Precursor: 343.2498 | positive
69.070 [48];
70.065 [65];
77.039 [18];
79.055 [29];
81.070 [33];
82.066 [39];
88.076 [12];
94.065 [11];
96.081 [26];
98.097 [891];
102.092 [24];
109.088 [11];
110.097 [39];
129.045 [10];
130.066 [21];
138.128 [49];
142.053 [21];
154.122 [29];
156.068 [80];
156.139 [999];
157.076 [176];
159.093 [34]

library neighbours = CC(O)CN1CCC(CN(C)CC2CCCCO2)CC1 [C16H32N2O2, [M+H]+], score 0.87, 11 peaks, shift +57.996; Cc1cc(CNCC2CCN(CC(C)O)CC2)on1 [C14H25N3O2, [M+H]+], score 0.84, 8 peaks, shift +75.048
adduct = [M+H]+
formula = C20H30N4O
fragments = 157.076 C10H9N2+; 156.139 C9H18NO+; 98.097 C6H12N+
smiles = Cc1nc2ccccc2nc1CN(C)CC1CCN(CC(C)O)CC1
name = 1-[4-({methyl[(3-methylquinoxalin-2-yl)methyl]amino}methyl)piperidin-1-yl]propan-2-ol
instrument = Bruker timsTOF Pro 2
collision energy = 60 eV
ccs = 178.1
